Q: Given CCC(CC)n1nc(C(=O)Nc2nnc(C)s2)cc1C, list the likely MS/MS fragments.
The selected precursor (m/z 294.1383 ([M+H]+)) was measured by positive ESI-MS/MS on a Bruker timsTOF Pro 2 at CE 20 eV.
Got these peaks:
Ion m/z | 179.118 | 294.139 | 109.040 | 224.061
abundance | 100 | 100 | 19 | 14
Collision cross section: 171.1
